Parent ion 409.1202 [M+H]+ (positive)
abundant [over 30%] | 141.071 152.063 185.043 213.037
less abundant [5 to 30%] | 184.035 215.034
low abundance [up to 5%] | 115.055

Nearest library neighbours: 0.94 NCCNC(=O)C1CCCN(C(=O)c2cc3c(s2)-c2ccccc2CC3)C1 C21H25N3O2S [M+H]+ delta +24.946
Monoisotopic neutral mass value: 408.1119
Candidate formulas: C18H24F3O3PS (-1.6 ppm), C11H21F4N6O2PS (+2.2 ppm), C20H19F3N2O2S (+2.4 ppm), C16H19F3N2O7 (-3.7 ppm), C19H17N6O3P (+7.2 ppm); 212 CHNOPSFCl formulas within 10 ppm
Formula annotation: C20H19F3N2O2S
For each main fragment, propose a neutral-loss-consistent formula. 213.037 C13H9OS+
IHD? 11
Structure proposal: O=C(NCC(F)(F)F)C1CCCN1C(=O)c1cc2c(s1)-c1ccccc1CC2
MS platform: Bruker timsTOF Pro 2
Energy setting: 60 eV
CCS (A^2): 196.1
